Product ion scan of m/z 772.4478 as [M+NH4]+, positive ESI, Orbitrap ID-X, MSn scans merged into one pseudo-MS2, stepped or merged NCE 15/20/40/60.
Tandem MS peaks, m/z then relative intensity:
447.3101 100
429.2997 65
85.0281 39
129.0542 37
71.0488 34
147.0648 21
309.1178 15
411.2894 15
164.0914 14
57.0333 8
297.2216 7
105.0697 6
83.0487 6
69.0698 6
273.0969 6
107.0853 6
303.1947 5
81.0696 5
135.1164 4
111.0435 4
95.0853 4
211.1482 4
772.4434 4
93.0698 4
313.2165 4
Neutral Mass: 754.4140
Precursor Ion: C39H66NO14+
Fragments: 447.3101 C27H43O5+; 429.2997 C27H41O4+; 85.0281 C4H5O2+
Formula: C39H62O14
Rdbe: 9
Class: Lipids and lipid-like molecules / Steroids and steroid derivatives
Groups: ketone, alcohol, glycoside, steroid-type tetracycle
Smiles: CC1CCC2(OC1)OC1CC3C4CC(=O)C5CC(OC6OC(CO)C(O)C(O)C6OC6OC(C)C(O)C(O)C6O)CCC5(C)C4CCC3(C)C1(O)C2C
Name: 25(R)-3
